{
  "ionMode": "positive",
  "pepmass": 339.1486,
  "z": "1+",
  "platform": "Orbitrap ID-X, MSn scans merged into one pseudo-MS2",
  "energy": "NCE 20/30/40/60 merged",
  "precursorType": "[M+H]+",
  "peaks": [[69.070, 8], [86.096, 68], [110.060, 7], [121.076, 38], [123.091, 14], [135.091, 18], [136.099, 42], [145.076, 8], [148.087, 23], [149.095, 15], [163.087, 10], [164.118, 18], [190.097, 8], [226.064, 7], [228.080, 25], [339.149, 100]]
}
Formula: C15H22N4O3S
Groups: aniline nitrogen; sulfonamide; urea; benzene ring
Smiles: Cc1cc2c(cc1NC(=O)NC1CCCC1)N(C)S(=O)(=O)N2C
